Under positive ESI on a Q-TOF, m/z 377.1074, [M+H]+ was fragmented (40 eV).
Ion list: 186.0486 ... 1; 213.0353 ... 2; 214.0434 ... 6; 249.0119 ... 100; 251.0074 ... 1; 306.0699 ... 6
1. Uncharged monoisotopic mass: 376.0990
2. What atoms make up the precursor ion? C19H19ClFN2O3+
3. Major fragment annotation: 306.0699 C16H14ClFNO2+; 249.0119 C13H7ClFO2+
4. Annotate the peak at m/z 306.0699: C16H14ClFNO2+
5. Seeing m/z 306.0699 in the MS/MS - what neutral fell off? C3H5NO
6. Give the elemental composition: C19H18ClFN2O3
7. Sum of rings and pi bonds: 11
8. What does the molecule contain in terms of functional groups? amide; lactam; benzene ring; aryl fluoride; aryl chloride
9. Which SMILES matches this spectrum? CC1C(=O)NCCCN1C(=O)c1cc(Cl)ccc1Oc1ccc(F)cc1
